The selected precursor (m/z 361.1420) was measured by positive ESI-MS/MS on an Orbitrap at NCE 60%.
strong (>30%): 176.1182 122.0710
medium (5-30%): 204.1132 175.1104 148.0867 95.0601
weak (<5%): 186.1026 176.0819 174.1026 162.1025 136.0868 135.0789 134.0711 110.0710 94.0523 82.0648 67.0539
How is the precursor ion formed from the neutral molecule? [M+H]+
So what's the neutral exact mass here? 360.1353
Possible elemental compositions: C17H21N4O3P (-1.1 ppm), C18H21ClN4O2 (-1.6 ppm), C10H18FN10O2P (+3.2 ppm), C14H27F2O4PS (+3.2 ppm); 48 CHNOPSFCl formulas within 5 ppm
Which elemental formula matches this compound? C18H21ClN4O2
What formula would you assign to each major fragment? 204.1132 C11H14N3O+, 176.1182 C10H14N3+, 148.0867 C8H10N3+, 122.0710 C6H8N3+, 95.0601 C5H7N2+
Translate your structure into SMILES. Cc1ccc(N2CCC(C(=O)Nc3cc(Cl)ccc3OC)CC2)nn1
